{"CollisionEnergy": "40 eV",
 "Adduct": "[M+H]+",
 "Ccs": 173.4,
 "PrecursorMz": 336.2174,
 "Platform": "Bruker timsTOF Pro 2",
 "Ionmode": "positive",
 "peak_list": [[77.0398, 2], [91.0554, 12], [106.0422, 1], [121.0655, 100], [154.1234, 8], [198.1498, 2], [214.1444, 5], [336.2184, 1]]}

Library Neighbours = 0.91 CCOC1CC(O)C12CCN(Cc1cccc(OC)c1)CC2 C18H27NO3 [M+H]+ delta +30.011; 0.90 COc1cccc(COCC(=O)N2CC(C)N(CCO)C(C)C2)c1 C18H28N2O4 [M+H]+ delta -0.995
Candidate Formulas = C19H29NO4 (+1.4 ppm), C16H30FNO5 (-2.0 ppm), C12H26F5N5 (-2.1 ppm), C13H30N5O3P (+4.5 ppm), C20H30FNS (+5.4 ppm); 17 CHNOPSFCl formulas within 10 ppm
Formula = C19H29NO4
Fragments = 214.1444 C11H20NO3+, 154.1234 C9H16NO+, 121.0655 C8H9O+, 91.0554 C7H7+
Diagnostic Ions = 91.0554 = benzyl/tropylium; 77.0398 = phenyl
Smiles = O(Cc1cccc(OC)c1)CC(O)CN1CCOC2CCCCC21
